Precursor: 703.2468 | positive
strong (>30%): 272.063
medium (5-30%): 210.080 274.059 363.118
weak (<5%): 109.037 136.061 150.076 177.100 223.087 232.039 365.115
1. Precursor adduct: [2M+Na]+
2. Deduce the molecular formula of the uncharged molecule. C16H24N2O2S2
3. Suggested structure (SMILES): CC1(C)CN(C(=O)NCCS(=O)Cc2ccccc2)CCS1
4. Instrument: Bruker timsTOF Pro 2
5. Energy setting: 60 eV
6. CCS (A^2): 263.6
